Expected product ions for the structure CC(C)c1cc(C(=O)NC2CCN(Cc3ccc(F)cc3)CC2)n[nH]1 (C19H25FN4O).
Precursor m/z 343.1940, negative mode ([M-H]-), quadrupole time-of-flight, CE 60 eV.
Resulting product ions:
81.045 3
81.047 17
109.077 100 C6H9N2-
109.081 22
